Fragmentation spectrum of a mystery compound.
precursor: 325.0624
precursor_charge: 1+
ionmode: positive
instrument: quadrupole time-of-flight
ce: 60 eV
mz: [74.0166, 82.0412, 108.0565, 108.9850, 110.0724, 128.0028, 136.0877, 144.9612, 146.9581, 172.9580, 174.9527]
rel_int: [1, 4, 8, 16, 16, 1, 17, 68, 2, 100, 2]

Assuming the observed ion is [M+H]+, M is 325.0624 - 1.0073 = 324.0551 Da.
Accurate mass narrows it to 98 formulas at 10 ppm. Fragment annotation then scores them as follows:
C10H15ClFN4O3P -1.0 ppm, 100%
C11H15Cl2FN4O2 -1.5 ppm, 99%
C14H14Cl2N4O +2.0 ppm, 98%
C9H16N4O5S2 -3.4 ppm, 100%
In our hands C14H14Cl2N4O and C9H16N4O5S2 covered the product ions equally; we went with C14H14Cl2N4O (+2.0 ppm, RDBE 9).
Main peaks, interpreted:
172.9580 C7H3Cl2O+, loss of C7H12N4
144.9612 C6H3Cl2+, loss of C8H12N4O
136.0877 C7H10N3+, loss of C7H5Cl2NO
110.0724 C5H8N3+, loss of C9H7Cl2NO
108.9850 C6H2Cl+, loss of C8H13ClN4O
Verdict: CC(NC(=O)c1ccc(Cl)cc1Cl)c1nnc2n1CCC2 (formula C14H14Cl2N4O).
